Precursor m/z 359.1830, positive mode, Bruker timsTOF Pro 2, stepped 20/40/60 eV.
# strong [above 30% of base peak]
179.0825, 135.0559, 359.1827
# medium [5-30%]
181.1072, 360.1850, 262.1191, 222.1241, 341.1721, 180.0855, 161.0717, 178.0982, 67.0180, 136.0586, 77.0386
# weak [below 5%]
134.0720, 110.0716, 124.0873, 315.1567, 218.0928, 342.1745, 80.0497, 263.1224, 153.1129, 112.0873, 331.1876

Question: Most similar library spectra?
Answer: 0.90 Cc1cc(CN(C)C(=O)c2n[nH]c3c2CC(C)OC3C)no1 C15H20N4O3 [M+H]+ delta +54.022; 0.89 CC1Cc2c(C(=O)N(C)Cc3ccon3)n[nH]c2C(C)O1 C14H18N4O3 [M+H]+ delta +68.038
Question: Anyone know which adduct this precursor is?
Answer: [M+H]+
Question: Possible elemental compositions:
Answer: C15H31ClO7 (-0.3 ppm), C17H22N6O3 (+1.1 ppm), C11H28Cl2N8O (-1.6 ppm), C15H27N4O4P (-3.5 ppm), C9H27ClN10OS (-5.9 ppm); 65 CHNOPSFCl formulas within 10 ppm
Question: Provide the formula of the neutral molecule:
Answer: C17H22N6O3
Question: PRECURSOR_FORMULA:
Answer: C17H23N6O3+
Question: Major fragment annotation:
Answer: 262.1191 C13H16N3O3+, 222.1241 C11H16N3O2+, 181.1072 C8H13N4O+, 179.0825 C9H11N2O2+, 135.0559 C7H7N2O+
Question: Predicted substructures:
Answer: amide; lactam; piperazine; pyrazole
Question: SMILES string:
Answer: CC1Cc2c(C(=O)N3CCN(c4cnn(C)c4)C(=O)C3)n[nH]c2C(C)O1
